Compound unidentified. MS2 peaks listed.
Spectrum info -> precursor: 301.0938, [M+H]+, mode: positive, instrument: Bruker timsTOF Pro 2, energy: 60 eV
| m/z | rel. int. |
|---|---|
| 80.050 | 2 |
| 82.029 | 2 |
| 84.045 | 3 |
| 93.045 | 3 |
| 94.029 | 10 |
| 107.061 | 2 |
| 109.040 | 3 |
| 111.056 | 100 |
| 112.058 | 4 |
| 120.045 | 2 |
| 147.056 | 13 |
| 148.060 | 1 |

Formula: C14H12N4O4
Smiles: O=C(CCc1nc(-c2ccoc2)no1)Nc1cnccc1O
